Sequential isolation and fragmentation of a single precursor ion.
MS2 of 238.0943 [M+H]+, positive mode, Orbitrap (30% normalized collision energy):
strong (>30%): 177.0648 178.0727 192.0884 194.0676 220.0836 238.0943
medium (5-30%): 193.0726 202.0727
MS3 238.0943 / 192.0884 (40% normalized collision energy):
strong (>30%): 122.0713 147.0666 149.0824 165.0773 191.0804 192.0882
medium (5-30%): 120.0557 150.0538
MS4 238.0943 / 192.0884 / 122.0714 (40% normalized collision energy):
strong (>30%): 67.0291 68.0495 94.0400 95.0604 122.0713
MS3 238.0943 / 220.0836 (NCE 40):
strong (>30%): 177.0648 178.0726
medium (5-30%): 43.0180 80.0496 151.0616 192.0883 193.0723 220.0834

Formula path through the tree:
C9H12N5O3+, minus CH2O2 gives C8H10N5O+
C9H12N5O3+, minus H2O gives C9H10N5O2+
{"formula": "C9H11N5O3", "smiles": "CC(O)C(O)c1cnc2[nH]c(N)nc(=O)c2n1", "name": "(1R,2S)-1-(4-hydroxy-2-imino-1H-pteridin-6-yl)propane-1,2-diol"}
